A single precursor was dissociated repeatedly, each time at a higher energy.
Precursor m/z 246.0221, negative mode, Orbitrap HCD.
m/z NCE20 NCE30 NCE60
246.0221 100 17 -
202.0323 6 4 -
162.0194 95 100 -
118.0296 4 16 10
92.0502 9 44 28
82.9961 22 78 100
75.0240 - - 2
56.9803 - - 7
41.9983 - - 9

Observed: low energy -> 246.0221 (C12H8NO3S-) base peak; high energy -> 82.9961 (C4H3S-) base peak.
Adduct: [M-H]-
Formula: C12H9NO3S
Smiles: O=C(O)c1ccc(NC(=O)c2cccs2)cc1
